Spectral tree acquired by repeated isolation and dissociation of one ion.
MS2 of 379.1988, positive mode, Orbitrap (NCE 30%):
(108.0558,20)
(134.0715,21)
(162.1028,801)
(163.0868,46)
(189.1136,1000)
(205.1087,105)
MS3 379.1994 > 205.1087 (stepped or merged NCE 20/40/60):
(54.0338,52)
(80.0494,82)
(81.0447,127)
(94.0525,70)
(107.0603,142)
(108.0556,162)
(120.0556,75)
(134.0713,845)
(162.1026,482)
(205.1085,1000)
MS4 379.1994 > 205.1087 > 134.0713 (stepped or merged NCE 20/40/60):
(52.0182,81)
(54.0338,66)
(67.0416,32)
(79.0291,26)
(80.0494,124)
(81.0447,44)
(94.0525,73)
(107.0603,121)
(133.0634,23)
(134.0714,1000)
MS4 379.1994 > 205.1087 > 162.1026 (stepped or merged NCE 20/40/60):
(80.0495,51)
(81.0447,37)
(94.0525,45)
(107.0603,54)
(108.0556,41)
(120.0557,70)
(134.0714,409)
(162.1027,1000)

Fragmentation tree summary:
C19H23N8O+ -(C9H10N4)-> C10H13N4O+ -(C3H5NO)-> C7H8N3+
C19H23N8O+ -(C9H10N4)-> C10H13N4O+ -(CHNO)-> C9H12N3+
Fragmented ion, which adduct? [M+H]+. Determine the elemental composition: C19H22N8O. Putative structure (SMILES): Cc1ccc(-c2nnn(CC(=O)NC3CCCN(c4cccnn4)C3)n2)cc1.
